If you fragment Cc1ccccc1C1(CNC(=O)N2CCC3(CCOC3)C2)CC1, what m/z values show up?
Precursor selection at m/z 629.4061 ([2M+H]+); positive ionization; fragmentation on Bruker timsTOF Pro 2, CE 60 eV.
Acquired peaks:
mz,abundance %,label
81.0697,9,C6H9+
83.0876,9,C6H11+
91.0542,9,C7H7+
93.0686,46,C7H9+
97.0641,27,C6H9O+
108.0804,10,C7H10N+
111.0803,100,C7H11O+
124.0769,13,C7H10NO+
126.0539,33,C6H8NO2+
126.0927,10,C7H12NO+
128.1077,21,C7H14NO+
145.0986,17,
154.0859,100,C8H12NO2+
172.1141,15,C12H14N+
315.2049,32,C19H27N2O2+
